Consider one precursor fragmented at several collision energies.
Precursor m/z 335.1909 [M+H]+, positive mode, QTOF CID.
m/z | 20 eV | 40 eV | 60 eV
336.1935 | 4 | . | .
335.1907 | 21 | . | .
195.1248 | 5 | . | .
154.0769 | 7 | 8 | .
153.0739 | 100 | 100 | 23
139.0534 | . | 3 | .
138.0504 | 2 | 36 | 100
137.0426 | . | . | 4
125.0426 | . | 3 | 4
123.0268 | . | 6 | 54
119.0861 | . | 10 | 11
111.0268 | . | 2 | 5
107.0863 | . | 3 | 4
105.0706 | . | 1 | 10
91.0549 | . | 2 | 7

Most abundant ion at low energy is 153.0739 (C9H13S+); at high energy it is 138.0504 (C8H10S+).
FRAGMENTS	153.0739 C9H13S+, 138.0504 C8H10S+, 123.0268 C7H7S+
FORMULA	C17H26N4OS
SMILES	CCn1cnnc1C1CN(Cc2ccc(C(C)(C)C)s2)CCO1
